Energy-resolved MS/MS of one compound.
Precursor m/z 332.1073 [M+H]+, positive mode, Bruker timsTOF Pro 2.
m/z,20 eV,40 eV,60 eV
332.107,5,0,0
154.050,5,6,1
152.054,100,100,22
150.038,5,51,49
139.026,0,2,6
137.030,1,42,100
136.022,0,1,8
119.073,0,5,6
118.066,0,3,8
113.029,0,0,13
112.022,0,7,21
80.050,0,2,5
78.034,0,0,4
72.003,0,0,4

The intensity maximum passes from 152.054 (C8H10NS+) at low energy to 137.030 (C7H7NS+) at high energy.
formula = C16H17N3O3S
smiles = c1sc(C(NC(=O)c2ccc(C(=O)O)c(C)n2)C2CC2)nc1C
